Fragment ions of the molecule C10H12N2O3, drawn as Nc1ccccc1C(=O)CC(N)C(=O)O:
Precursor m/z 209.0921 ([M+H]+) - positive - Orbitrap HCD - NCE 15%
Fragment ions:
94.0651 / 100,
192.0656 / 92,
146.0600 / 43,
136.0756 / 42,
150.0550 / 26,
174.0551 / 23,
163.0866 / 14,
120.0443 / 13,
164.0706 / 9,
209.0922 / 9,
74.0236 / 7,
99.0076 / 6,
46.0288 / 3,
118.0651 / 2,
88.0392 / 2
